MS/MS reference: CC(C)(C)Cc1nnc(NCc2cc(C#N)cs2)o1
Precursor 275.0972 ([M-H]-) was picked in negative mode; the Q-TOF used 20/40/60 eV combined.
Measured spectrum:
Big peaks [>30%]: 107.9918 [C5H2NS-]
Mid-size peaks [5-30%]: 153.0907 [C7H11N3O-],162.0133 [C7H4N3S-],275.0971 [C13H15N4OS-]
CCS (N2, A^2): 172.3
